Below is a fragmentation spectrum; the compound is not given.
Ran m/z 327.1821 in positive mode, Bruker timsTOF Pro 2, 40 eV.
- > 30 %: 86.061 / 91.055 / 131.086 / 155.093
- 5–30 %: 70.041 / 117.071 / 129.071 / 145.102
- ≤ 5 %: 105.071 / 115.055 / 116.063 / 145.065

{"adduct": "[M+H]+", "precursor_ion": "C18H23N4O2+", "fragments": "155.093 C6H11N4O+, 145.102 C11H13+, 131.086 C10H11+, 129.071 C10H9+, 117.071 C9H9+, 91.055 C7H7+, 86.061 C4H8NO+, 70.041 C2H4N3+", "formula": "C18H22N4O2", "smiles": "O=C(CC1CC1Cc1ccccc1)N1CCOCC1c1nc[nH]n1"}
